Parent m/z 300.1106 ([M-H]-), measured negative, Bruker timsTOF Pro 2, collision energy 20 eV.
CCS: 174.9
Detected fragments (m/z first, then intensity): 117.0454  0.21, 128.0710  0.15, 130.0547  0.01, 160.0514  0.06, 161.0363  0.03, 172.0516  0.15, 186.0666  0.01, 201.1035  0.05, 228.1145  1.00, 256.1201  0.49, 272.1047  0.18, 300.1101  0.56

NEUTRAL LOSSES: CO2 (carbon dioxide) to 256.1201
FORMULA: C14H15N5O3
SMILES: C1C(C(=O)O)CCCN1C(=O)c1ccc(-n2cnnn2)cc1
